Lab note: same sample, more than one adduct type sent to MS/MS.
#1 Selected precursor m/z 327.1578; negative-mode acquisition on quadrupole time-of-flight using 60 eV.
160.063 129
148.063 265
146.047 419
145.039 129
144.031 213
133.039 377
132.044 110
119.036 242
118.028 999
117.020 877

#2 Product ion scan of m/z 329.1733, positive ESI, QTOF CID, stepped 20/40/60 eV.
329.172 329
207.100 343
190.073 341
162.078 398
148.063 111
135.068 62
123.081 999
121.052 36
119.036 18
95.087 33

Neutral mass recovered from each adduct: 328.1651 from 327.1578 as [M-H]-; 328.1660 from 329.1733 as [M+H]+.
{"formula": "C16H20N6O2", "fragments": "from the [M-H]- precursor, 148.063 C6H6N5-; 146.047 C6H4N5-; 144.031 C6H2N5-; 119.036 C5H3N4-; 117.020 C5HN4-", "name": "N-[1-(2,5-dimethylfuran-3-yl)ethyl]-2-[methyl(7H-purin-6-yl)amino]acetamide", "smiles": "N(C)(CC(=O)NC(C)c1cc(C)oc1C)c1ncnc2nc[nH]c12"}
